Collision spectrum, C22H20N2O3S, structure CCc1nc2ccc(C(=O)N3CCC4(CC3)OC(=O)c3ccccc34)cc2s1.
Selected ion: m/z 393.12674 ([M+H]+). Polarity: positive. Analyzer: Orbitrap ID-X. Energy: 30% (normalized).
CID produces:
medium (5 to 30%): 169.06509 / 186.09163 / 207.05913 / 393.12744. large (over 30%): 190.03238.
